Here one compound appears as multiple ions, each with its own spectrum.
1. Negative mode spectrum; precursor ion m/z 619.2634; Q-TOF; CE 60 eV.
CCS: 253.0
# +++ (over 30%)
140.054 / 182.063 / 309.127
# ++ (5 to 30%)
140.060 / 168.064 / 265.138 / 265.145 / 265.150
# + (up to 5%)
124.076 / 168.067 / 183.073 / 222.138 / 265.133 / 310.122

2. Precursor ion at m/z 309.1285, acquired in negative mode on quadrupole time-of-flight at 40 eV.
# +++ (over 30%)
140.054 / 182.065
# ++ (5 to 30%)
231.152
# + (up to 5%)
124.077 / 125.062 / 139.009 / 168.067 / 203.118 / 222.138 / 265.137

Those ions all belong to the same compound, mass 310.1353 from 619.2634 as [2M-H]-, 310.1358 from 309.1285 as [M-H]-.
- Chemical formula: C15H22N2O3S
- Key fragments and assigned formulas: from the [2M-H]- precursor, 309.127 C15H21N2O3S-; 265.138 C14H21N2OS-; 168.067 C8H10NO3-; 140.054 C7H10NS-; 124.076 C7H10NO-
- Which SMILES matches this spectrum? CC(C)(C)c1ncc(C(=O)NC2(C(=O)O)CCCCC2)s1
